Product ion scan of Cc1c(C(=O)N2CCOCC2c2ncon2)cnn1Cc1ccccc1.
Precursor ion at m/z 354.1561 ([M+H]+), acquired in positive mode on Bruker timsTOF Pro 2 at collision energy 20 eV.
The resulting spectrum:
91.0545	86	C7H7+
109.0399	25	C5H5N2O+
173.1076	13	C11H13N2+
191.1295	9
199.0871	57	C12H11N2O+
354.1568	100	C18H20N5O3+
